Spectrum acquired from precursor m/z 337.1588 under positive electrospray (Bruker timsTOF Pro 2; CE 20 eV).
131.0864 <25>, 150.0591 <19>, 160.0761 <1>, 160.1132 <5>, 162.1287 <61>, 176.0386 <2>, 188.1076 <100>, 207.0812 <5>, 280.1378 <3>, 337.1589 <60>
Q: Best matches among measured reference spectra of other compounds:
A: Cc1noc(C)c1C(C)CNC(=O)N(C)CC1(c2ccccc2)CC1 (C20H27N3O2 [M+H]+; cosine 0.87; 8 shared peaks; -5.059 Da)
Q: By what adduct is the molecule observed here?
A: [M+H]+
Q: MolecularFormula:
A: C17H24N2O3S
Q: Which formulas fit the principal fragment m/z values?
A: 188.1076 C12H14NO+, 162.1287 C11H16N+, 131.0864 C10H11+
Q: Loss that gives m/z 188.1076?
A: C5H11NO2S
Q: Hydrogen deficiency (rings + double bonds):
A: 7
Q: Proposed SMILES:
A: CN(CC1(c2ccccc2)CC1)C(=O)NCC1CCCS1(=O)=O
Q: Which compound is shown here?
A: 1-[(1,1-dioxo-1lambda6-thiolan-2-yl)methyl]-3-methyl-3-[(1-phenylcyclopropyl)methyl]urea
